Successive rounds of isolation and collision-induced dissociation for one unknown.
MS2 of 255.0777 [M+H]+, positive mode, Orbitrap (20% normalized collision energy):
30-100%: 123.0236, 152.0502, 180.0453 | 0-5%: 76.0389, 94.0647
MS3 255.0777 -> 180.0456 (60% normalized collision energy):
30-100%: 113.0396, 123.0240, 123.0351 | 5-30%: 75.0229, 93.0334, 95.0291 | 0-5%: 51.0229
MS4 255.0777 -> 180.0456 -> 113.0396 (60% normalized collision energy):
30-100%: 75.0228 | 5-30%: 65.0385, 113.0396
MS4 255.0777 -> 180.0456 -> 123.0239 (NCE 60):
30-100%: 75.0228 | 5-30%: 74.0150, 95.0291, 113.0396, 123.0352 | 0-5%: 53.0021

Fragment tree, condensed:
C11H12FN2O4+ -(C2H5NO2)-> C9H7FNO2+ -(C2H3NO)-> C7H4FO+
Determine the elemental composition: C11H11FN2O4. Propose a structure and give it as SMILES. O=C(O)CNC(=O)CNC(=O)c1ccc(F)cc1.
